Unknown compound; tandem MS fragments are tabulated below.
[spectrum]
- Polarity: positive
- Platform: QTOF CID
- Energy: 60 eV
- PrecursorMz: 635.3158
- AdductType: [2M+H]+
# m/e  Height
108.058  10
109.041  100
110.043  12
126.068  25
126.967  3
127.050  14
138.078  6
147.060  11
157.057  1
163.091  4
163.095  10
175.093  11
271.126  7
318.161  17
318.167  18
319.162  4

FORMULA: C17H20FN3O2
GROUPS: amide; benzene ring; imidazole; aryl fluoride
SMILES: Cn1cnc(C(=O)NCC2(c3ccc(F)cc3)CCOCC2)c1
